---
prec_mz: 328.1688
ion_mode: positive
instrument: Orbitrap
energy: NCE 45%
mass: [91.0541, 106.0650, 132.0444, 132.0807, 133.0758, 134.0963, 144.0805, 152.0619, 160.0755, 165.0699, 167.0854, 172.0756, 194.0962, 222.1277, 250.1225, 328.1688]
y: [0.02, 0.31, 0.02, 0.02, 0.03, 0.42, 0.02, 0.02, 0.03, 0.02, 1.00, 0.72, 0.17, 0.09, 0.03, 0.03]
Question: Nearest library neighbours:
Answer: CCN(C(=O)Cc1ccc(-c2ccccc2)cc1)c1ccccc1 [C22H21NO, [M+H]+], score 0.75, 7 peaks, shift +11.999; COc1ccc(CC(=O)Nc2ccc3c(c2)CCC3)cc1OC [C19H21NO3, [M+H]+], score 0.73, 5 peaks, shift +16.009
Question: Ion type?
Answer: [M+H]+
Question: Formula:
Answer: C23H21NO
Question: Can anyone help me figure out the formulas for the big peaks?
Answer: 172.0756 C11H10NO+, 167.0854 C13H11+, 134.0963 C9H12N+
Question: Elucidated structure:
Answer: O=C(C(c1ccccc1)c1ccccc1)N1CCCc2ccccc21
